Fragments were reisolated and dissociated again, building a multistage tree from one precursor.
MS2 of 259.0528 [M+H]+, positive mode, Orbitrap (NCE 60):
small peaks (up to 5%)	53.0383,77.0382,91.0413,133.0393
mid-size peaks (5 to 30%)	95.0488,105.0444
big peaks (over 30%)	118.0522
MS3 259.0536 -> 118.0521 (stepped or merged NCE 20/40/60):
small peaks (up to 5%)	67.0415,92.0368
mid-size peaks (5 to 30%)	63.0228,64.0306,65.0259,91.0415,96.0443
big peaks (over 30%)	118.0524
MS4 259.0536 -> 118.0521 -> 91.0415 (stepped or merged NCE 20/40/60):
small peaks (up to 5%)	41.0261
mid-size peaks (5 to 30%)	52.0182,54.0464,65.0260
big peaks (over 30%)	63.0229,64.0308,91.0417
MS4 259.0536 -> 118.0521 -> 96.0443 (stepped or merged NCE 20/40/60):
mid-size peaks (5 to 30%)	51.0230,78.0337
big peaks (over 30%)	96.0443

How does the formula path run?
C13H11N2O2S+ -(C6H5O2S)-> C7H6N2+ -(CHN)-> C6H5N+
Formula: C13H10N2O2S
Smiles: O=S(=O)(c1ccccc1)n1ccc2ncccc21
Name: 1-(Phenylsulfonyl)-4-azaindole
